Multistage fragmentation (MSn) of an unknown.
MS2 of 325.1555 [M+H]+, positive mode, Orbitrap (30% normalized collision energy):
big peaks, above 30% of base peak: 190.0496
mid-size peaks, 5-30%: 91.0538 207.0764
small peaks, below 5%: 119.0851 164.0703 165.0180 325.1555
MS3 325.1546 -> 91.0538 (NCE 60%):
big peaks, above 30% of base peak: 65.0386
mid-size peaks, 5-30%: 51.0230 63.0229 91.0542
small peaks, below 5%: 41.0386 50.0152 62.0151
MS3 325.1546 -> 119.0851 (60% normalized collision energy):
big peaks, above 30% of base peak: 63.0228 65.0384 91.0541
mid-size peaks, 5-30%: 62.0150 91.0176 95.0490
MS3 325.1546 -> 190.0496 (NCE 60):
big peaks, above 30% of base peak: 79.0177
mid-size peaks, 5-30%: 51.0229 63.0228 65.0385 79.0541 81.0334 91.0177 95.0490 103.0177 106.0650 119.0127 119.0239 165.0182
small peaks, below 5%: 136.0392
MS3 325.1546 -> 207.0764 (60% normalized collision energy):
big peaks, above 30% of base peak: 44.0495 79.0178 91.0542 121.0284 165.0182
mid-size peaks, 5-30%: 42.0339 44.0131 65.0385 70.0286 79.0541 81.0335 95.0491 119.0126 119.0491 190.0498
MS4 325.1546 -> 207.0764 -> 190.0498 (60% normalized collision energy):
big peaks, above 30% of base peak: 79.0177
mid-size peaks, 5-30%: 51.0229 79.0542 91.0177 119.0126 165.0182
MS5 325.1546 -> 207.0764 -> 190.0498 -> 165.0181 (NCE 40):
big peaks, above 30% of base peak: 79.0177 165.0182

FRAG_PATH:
C19H21N2O3+ -(C12H14N2O3)-> C7H7+
C19H21N2O3+ -(C10H10N2O3)-> C9H11+
C19H21N2O3+ -(C9H13N)-> C10H8NO3+
C19H21N2O3+ -(C9H10)-> C10H11N2O3+ -(H3N)-> C10H8NO3+
{"formula": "C19H20N2O3", "smiles": "CC(CNC(=O)c1ccc2c(c1)C(=O)NCCO2)c1ccccc1", "name": "5-oxo-N-(2-phenylpropyl)-2,3,4,5-tetrahydro-1,4-benzoxazepine-7-carboxamide"}
